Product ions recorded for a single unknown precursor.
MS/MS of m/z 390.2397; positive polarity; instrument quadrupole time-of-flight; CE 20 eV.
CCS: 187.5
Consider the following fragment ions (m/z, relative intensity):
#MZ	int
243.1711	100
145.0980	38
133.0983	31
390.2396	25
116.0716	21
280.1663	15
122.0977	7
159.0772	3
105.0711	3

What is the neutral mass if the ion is [M+H]+? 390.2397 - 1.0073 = 389.2324 Da.
42 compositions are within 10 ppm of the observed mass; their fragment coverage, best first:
C21H31N3O4 +2.5 ppm, 100%
C16H32ClN7O2 +4.7 ppm, 100%
C15H32N7O3P +5.1 ppm, 100%
C17H27N9O2 +9.4 ppm, 100%
The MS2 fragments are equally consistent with C21H31N3O4 and with C17H27N9O2; C21H31N3O4 is the formula (+2.5 ppm, RDBE 8).
Main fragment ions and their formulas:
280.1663 C14H22N3O3+, loss of C7H10O
243.1711 C12H23N2O3+, loss of C9H9NO
159.0772 C6H11N2O3+, loss of C15H21NO
145.0980 C6H13N2O2+, loss of C15H19NO2
122.0977 C8H12N+, loss of C13H20N2O4
116.0716 C5H10NO2+, loss of C16H22N2O2
105.0711 C8H9+, loss of C13H23N3O4
Structural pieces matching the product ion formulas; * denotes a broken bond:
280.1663 *N(CCN(*)C(=O)NCc1cccc(C)c1)C(=O)COC
243.1711 *N1CCN(C(=O)COC)C2(CCOCC2)CC1
122.0977 *NCc1cccc(C)c1
116.0716 *CCN(*)C(=O)COC
Structure: COCC(=O)N1CCN(C(=O)NCc2cccc(C)c2)CCC12CCOCC2 (C21H31N3O4).
